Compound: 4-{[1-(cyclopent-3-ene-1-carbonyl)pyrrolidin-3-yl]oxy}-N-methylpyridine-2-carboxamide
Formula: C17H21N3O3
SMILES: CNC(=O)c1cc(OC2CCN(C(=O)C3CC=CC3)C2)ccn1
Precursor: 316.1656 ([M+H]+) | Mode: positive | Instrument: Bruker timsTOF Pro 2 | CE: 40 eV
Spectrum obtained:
{"msms": [[135.056, 1000, "C7H7N2O+"], [70.065, 632, "C4H8N+"], [153.066, 397, "C7H9N2O2+"], [94.029, 391, "C5H4NO+"], [122.024, 204, "C6H4NO2+"], [96.045, 175, "C5H6NO+"], [108.045, 75, "C6H6NO+"], [67.054, 59, "C5H7+"], [78.034, 45, "C5H4N+"], [164.108, 41, "C10H14NO+"], [68.049, 24, "C4H6N+"]]}
Collision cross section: 168.7
